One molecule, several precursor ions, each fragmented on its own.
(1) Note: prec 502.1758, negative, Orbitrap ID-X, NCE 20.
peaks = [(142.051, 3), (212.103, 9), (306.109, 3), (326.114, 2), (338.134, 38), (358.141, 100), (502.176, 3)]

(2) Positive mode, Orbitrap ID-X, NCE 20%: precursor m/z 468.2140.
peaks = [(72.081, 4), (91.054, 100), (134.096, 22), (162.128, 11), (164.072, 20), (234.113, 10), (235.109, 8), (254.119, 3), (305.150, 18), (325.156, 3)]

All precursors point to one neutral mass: 467.2064 from 502.1758 as [M+Cl]-, 467.2067 from 468.2140 as [M+H]+.
FORMULA	C22H30FN3O7
FRAGMENTS	from the [M+Cl]- precursor, 358.141 C18H20N3O5-; 338.134 C15H20N3O6-; 212.103 C9H14N3O3-
SMILES	COC(=O)CC(NC(=O)C(C)NC(=O)C(NC(=O)OCc1ccccc1)C(C)C)C(=O)CF
